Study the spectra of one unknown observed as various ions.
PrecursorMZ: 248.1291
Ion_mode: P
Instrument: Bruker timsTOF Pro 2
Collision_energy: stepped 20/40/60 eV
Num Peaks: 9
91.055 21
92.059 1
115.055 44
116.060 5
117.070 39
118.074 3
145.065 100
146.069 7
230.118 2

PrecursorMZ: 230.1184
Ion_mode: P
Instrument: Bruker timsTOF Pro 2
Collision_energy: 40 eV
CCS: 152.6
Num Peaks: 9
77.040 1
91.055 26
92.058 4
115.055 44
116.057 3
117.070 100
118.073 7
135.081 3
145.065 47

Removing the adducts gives 247.1218 from 248.1291 as [M+H]+, 247.1217 from 230.1184 as [M+H-H2O]+.
Question: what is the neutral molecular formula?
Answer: C14H17NO3
Question: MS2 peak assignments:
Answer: from the [M+H]+ precursor, 145.065 C10H9O+, 117.070 C9H9+, 115.055 C9H7+, 91.055 C7H7+
Question: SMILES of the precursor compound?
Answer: CC(CNC(=O)c1cccc2c1CCC2)C(=O)O
